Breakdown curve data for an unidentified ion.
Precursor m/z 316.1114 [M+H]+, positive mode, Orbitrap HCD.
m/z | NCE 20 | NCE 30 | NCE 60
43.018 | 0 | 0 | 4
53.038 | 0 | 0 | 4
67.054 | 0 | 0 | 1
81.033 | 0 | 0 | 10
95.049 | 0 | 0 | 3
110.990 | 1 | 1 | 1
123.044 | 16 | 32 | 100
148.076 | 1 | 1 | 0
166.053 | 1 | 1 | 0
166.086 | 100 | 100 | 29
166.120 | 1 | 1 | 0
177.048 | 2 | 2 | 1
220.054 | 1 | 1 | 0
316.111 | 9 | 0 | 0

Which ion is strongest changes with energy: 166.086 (C9H12NO2+) at the low end, 123.044 (C7H7O2+) at the high end.
Which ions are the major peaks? 166.086 C9H12NO2+, 123.044 C7H7O2+, 81.033 C5H5O+
Give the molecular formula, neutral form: C16H17N3O2S
Resolved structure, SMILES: Cc1cc(C(=O)NCCn2ccc(-c3cccs3)n2)c(C)o1
